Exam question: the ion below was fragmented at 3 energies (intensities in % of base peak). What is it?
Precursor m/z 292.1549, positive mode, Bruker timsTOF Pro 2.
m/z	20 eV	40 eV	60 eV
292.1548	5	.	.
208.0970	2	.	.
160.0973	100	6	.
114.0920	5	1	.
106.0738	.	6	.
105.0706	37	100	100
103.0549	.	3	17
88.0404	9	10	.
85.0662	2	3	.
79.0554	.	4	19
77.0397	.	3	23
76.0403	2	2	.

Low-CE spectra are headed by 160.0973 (C7H14NO3+); high-CE spectra are headed by 105.0706 (C8H9+).
Ion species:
[M+H]+
Proposed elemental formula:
C16H21NO4
SMILES:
OC(=O)CN(C(=O)Cc1cccc(C)c1)C1CCOCC1
